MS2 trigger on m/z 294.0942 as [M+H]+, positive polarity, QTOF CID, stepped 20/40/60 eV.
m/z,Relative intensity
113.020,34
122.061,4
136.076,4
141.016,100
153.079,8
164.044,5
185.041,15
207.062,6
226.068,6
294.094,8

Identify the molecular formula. C15H13F2NO3. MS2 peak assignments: 185.041 C9H7F2O2+, 141.016 C7H3F2O+, 113.020 C6H3F2+. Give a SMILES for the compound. c1(C(=O)N2CCOC(c3ccco3)C2)cccc(F)c1F.
